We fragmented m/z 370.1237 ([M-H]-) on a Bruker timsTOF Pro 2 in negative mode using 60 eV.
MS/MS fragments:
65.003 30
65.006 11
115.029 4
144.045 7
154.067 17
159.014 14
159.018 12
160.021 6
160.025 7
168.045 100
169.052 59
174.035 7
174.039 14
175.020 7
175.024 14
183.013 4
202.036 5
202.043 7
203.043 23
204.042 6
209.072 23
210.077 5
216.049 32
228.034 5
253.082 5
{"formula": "C19H21N3O3S", "smiles": "Cc1cc(-c2cc(C(=O)NCC3CCCO3)c3c(C)noc3n2)c(C)s1"}
